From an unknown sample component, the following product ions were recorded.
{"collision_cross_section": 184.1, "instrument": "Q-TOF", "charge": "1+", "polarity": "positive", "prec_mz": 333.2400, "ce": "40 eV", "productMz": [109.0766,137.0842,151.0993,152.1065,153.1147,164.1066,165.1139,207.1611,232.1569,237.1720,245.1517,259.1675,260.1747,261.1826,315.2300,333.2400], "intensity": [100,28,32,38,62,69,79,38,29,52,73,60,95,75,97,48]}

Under [M+H]+, neutral M equals 333.2400 - 1.0073 = 332.2327 Da.
My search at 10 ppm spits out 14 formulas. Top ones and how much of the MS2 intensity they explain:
C19H31F3O +0.1 ppm, 43%
C17H28N6O +0.8 ppm, 100%
C16H32N2O5 +4.8 ppm, 60%
The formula C17H28N6O best accounts for the observed fragments, at +0.8 ppm and RDBE 7.
Which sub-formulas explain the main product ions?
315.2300 C17H27N6+, loss of water (H2O)
261.1826 C13H21N6+, loss of C4H8O
245.1517 C12H17N6+, loss of C5H12O
165.1139 C8H13N4+, loss of C9H16N2O
109.0766 C6H9N2+, loss of C11H20N4O
Suggested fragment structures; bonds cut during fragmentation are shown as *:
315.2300 *C(C)(C)CN(CC(*)(C)C)c1nnc(Cn2nc(C)cc2C)n1C
109.0766 *Cn1nc(C)cc1C
These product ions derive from Cc1cc(C)n(Cc2nnc(N3CC(C)(C)OC(C)(C)C3)n2C)n1, molecular formula C17H28N6O.
